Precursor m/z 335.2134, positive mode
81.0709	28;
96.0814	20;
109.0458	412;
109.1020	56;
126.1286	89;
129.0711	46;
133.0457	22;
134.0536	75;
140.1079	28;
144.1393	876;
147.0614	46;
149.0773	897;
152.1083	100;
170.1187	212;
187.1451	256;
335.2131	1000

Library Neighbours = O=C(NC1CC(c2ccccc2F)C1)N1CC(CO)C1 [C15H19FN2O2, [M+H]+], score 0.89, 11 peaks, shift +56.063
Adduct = [M+H]+
Candidate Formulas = C20H31O2P (-0.1 ppm), C19H27FN2O2 (+1.4 ppm), C22H26N2O (+4.8 ppm); 19 CHNOPSFCl formulas within 10 ppm
Formula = C19H27FN2O2
Fragments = 187.1451 C9H19N2O2+; 170.1187 C9H16NO2+; 149.0773 C10H10F+; 144.1393 C8H18NO+; 109.0458 C7H6F+
Smiles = O=C(NC1CCCc2ccc(F)cc21)N1CCCC(CCO)CC1
Name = N-[(1S)-7-fluoro-1,2,3,4-tetrahydronaphthalen-1-yl]-4-(2-hydroxyethyl)azepane-1-carboxamide
Instrument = Bruker timsTOF Pro 2
Collision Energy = stepped 20/40/60 eV
Ccs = 178.6
